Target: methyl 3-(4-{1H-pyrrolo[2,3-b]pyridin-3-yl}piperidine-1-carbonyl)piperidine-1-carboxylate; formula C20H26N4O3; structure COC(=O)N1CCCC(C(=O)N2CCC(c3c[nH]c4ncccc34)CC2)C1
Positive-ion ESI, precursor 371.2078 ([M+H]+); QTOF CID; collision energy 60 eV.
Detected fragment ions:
119.0608|125;131.0608|999;142.0867|102;143.0612|157;144.0686|480;157.0765|374;169.0769|122;170.0839|128;171.0921|263;183.0919|226;185.1076|229;200.0823|792
